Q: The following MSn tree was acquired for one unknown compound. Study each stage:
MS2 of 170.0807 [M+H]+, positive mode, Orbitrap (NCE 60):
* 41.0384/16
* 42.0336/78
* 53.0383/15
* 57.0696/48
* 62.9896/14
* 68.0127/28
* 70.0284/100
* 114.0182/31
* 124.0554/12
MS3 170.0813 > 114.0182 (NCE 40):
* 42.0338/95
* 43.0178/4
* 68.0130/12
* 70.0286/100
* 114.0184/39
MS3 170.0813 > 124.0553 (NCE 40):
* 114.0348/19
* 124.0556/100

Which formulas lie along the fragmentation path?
C8H12NO3+ -(C4H8)-> C4H4NO3+
Question: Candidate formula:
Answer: C8H11NO3
Question: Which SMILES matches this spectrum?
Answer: c1(C(=O)O)ncoc1C(C)(C)C
